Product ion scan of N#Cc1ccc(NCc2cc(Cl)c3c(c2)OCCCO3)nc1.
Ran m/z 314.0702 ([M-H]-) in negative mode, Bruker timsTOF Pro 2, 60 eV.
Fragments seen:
> 89.0140:23
> 91.0299:71
> 103.0285:9
> 116.0251:99
> 116.0293:19
> 118.0407:100
> 119.0487:6
> 126.9975:11
> 132.0444:8
> 140.0485:6
> 144.0458:6
> 165.0454:11
> 193.0397:5
> 195.0557:5
> 207.0434:7
> 218.0740:10
> 234.0655:6
> 272.0229:5
